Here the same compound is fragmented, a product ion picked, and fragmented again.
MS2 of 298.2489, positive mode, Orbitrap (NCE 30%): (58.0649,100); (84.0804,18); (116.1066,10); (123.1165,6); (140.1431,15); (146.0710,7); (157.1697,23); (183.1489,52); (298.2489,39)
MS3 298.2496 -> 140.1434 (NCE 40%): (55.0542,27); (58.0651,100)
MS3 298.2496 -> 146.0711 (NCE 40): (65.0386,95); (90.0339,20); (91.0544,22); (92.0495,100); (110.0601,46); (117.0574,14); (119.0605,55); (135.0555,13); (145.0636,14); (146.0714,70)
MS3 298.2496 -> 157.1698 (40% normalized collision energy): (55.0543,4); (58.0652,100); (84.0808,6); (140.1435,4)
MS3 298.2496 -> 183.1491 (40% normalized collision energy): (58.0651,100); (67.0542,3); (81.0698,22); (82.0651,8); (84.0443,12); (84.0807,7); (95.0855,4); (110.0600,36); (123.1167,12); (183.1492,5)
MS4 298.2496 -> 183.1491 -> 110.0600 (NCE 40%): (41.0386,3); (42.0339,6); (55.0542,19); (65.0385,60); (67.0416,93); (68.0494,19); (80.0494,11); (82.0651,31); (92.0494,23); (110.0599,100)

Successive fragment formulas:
C16H32N3O2+ -(C7H14N2O2)-> C9H18N+
C16H32N3O2+ -(C7H11NO2)-> C9H21N2+
C16H32N3O2+ -(C6H13NO)-> C10H19N2O+ -(C4H11N)-> C6H8NO+
adduct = [M+H]+
formula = C16H31N3O2
smiles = C1CCOCC1(C)NC(=O)NC1CC(C)(C)NC(C)(C)C1
